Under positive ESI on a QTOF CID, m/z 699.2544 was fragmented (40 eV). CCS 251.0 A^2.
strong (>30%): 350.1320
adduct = [2M+H]+
formula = C17H17F2N3O3
